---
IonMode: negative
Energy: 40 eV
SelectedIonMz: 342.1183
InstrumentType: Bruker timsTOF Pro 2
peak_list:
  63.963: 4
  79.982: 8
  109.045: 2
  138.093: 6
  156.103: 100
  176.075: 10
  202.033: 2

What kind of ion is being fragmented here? [M-H]-. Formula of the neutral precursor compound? C16H22FNO4S. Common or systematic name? rac-2-[(1R,2R)-2-[(4-fluoro-2-methylphenyl)methanesulfonamido]cyclohexyl]acetic acid. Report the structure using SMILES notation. Cc1cc(F)ccc1CS(=O)(=O)NC1CCCCC1CC(=O)O.
